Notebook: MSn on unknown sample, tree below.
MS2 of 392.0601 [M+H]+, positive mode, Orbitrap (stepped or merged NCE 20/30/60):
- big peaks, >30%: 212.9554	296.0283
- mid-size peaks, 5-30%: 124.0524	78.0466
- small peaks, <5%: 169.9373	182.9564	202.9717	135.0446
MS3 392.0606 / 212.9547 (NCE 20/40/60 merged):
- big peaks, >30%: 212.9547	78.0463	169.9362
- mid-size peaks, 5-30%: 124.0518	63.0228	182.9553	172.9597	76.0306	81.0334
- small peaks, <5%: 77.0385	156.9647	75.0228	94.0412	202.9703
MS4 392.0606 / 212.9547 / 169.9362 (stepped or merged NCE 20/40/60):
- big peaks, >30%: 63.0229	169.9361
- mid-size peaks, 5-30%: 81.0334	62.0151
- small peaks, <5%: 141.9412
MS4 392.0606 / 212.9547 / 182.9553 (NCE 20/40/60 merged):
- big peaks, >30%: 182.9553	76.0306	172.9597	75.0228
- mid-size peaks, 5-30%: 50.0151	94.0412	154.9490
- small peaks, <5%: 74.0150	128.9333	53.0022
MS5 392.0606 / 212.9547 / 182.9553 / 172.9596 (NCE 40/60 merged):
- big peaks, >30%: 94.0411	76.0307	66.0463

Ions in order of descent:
C17H19BrN3O3+, minus C9H13N3O gives C8H6BrO2+, minus C2H3O gives C6H3BrO+
Q: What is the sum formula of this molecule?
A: C17H18BrN3O3
Q: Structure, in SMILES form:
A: C1CCC(Oc2ccncn2)CN1C(=O)c1cc(OC)ccc1Br
